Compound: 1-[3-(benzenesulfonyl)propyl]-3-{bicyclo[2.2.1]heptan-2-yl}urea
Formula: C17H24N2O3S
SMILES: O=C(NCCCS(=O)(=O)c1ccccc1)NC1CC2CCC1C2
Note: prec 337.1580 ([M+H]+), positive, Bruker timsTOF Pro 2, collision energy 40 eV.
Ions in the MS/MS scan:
(183.0482,999)|(141.0009,596)|(77.0385,318)|(125.0061,133)|(95.0856,112)|(200.0744,109)|(185.0438,53)|(142.9972,35)|(107.0490,30)|(91.0545,23)
